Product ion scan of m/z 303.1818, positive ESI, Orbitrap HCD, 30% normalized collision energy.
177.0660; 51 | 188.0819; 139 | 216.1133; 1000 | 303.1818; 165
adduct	[M+H]+
candidate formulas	C16H22N4O2 (+0.8 ppm), C11H25F3N4S (-2.2 ppm), C13H26ClF3N2 (+2.9 ppm), C11H23ClN8 (+3.7 ppm); 9 CHNOPSFCl formulas within 5 ppm
formula	C16H22N4O2
fragments	216.1133 C12H14N3O+; 188.0819 C10H10N3O+
smiles	Cc1ccn2cc(C(=O)NCCCN3CCOCC3)nc2c1
